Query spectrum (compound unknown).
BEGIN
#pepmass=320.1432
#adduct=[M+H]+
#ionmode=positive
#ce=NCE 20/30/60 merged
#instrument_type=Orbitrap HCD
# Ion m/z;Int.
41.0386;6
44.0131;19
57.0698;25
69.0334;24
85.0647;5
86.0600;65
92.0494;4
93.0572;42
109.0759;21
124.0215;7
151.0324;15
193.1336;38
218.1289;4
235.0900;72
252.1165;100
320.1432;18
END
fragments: 252.1165 C12H18N3OS+; 235.0900 C12H15N2OS+; 86.0600 C4H8NO+
formula: C16H21N3O2S
rdbe: 8
groups: amide; aniline nitrogen; benzene ring
smiles: CC(C)CC(=O)Nc1ccc(NC(=S)NC(=O)C2CC2)cc1
